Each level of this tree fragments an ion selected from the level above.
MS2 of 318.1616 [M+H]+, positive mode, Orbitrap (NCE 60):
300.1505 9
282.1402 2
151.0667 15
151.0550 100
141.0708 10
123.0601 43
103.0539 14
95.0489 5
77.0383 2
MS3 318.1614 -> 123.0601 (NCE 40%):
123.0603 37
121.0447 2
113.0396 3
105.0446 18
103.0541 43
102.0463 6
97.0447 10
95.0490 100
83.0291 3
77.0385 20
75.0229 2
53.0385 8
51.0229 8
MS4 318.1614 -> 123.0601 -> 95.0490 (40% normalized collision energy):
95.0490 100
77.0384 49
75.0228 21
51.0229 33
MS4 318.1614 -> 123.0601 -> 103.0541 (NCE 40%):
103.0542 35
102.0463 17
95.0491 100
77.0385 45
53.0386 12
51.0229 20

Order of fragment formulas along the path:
C17H21FN3O2+ -(C9H13N3O2)-> C8H8F+ -(FH)-> C8H7+
FORMULA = C17H20FN3O2
SMILES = Cc1cc(C(=O)Nc2cc(C3CCOCC3)[nH]n2)cc(C)c1F
